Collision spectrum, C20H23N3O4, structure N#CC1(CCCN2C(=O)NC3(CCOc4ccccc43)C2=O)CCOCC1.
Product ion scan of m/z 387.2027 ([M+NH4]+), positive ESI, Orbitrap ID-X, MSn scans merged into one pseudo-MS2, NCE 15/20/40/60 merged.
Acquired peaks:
30-100% at m/z 79.054 107.049 131.049 159.044 370.176.
5-30% at m/z 51.023 77.039 95.049 95.085 103.054 105.045 107.085 148.076 219.077 276.134.
0-5% at m/z 327.170.
